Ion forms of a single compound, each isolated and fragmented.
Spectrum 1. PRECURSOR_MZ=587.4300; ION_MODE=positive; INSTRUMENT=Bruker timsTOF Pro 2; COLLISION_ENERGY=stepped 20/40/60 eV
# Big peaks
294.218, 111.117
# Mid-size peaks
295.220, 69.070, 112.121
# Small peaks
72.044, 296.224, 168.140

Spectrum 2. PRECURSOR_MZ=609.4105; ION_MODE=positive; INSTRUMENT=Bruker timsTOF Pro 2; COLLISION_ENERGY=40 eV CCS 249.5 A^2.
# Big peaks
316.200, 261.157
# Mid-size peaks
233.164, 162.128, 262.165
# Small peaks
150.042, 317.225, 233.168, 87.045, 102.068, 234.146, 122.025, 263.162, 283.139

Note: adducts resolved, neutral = 293.2114 from 587.4300 as [2M+H]+, 293.2106 from 609.4105 as [2M+Na]+.
{"formula": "C16H27N3O2", "fragments": "from the [2M+Na]+ precursor, 316.200 C16H27N3NaO2+", "smiles": "CCc1noc(C)c1NC(=O)N(C)C(C)C1CCCCC1"}
